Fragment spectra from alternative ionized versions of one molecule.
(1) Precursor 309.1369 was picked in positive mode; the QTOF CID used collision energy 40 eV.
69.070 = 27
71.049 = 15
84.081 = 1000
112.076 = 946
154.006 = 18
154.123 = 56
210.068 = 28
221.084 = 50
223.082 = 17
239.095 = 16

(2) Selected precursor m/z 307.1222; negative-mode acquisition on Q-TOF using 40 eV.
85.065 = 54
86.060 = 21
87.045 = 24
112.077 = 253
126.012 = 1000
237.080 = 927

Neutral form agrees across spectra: 308.1296 from 309.1369 as [M+H]+; 308.1295 from 307.1222 as [M-H]-.
- Chemical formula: C16H21ClN2O2
- Assign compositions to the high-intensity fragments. from the [M-H]- precursor, 237.080 C12H14ClN2O-; 126.012 C6H5ClN-; 112.077 C6H10NO-; 85.065 C5H9O-
- Structure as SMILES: CCCC(=O)N1CCCC(C(=O)Nc2cccc(Cl)c2)C1
